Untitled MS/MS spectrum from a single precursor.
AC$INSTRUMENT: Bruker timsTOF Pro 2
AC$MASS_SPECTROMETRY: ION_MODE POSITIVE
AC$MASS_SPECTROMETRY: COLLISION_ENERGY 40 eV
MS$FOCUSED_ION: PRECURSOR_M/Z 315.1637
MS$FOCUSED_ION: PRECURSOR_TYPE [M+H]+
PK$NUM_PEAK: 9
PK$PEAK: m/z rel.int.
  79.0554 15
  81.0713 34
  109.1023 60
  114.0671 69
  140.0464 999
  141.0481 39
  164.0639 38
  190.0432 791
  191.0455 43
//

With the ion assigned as [M+H]+, the free molecule has mass 315.1637 - 1.0073 = 314.1564.
Formula: C14H20F2N4O2, +3.2 ppm, RDBE 6 (one of 32 candidates at 10 ppm).
Fragment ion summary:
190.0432 C6H6F2N3O2+, loss of C8H15N
164.0639 C5H8F2N3O+, loss of C9H13NO
140.0464 C5H6N3O2+, loss of C9H15F2N
114.0671 C4H8N3O+, loss of C10H13F2NO
109.1023 C8H13+, loss of C6H8F2N4O2
Bond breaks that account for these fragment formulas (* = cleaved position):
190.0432 *C(=O)Nc1cc(OC(F)F)n(C)n1
164.0639 *Nc1cc(OC(F)F)n(C)n1
140.0464 *Oc1cc(NC(*)=O)nn1C
114.0671 *Nc1cc(O*)n(C)n1
Solution: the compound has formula C14H20F2N4O2 and SMILES Cn1nc(NC(=O)NCC2(C3CC3)CCC2)cc1OC(F)F.
